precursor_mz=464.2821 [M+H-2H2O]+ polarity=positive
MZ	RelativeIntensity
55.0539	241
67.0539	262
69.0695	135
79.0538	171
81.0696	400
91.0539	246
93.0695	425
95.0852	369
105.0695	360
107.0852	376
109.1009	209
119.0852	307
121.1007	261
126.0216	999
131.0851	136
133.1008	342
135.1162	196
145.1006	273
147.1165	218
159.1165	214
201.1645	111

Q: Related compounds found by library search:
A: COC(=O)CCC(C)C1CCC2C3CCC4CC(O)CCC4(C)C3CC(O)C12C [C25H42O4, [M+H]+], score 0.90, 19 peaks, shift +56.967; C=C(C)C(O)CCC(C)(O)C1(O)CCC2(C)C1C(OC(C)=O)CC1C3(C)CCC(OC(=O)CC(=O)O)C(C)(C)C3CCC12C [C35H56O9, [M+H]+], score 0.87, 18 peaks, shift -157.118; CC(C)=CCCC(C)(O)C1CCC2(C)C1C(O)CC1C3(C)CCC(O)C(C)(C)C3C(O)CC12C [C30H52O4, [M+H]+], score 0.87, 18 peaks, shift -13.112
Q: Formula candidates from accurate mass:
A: C26H45NO6S (-1.6 ppm), C22H42ClN9S (-2.6 ppm), C26H43ClFN3O3 (-3.5 ppm), C21H43ClFN5O5 (+4.6 ppm); 53 CHNOPSFCl formulas within 5 ppm
Q: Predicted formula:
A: C26H45NO6S
Q: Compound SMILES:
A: CC(CCC(=O)NCCS(=O)(=O)O)C1CCC2C3C(O)CC4CC(O)CCC4(C)C3CCC12C
Q: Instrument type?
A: Orbitrap ID-X
Q: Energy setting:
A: NCE 60%
